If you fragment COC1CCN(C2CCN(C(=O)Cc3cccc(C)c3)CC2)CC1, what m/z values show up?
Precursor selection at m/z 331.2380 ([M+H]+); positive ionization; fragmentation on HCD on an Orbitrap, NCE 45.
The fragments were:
{"mz": [55.0539, 56.0492, 84.0803, 105.0695, 116.1066, 124.1116, 128.1066, 146.0960, 216.1383, 331.2383], "y": [6, 12, 100, 12, 4, 20, 6, 4, 4, 6], "label": ["C4H7+", "C3H6N+", "C5H10N+", "C8H9+", "C6H14NO+", "C8H14N+", "C7H14NO+", "C10H12N+", "C14H18NO+", "C20H31N2O2+"]}
